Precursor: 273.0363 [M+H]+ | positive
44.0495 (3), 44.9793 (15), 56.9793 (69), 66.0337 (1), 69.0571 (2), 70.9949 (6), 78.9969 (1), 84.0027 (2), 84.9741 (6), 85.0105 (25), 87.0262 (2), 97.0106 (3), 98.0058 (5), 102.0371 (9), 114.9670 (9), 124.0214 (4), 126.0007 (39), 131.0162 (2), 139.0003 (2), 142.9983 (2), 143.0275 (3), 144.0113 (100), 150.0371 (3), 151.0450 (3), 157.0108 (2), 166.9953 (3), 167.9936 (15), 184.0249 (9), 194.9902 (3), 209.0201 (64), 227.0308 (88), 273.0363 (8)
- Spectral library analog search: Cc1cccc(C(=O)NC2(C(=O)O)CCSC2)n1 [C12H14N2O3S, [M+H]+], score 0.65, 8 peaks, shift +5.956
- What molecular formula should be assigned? C10H12N2O3S2
- Which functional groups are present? carboxylic acid; amide; thioether; thiazole
- Identified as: 3-(2-Methylthiazole-4-carboxamido)tetrahydrothiophene-3-carboxylic acid
- SMILES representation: Cc1nc(C(=O)NC2(C(=O)O)CCSC2)cs1
- MS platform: Orbitrap ID-X, MSn scans merged into one pseudo-MS2
- CE: stepped or merged NCE 20/30/40/60
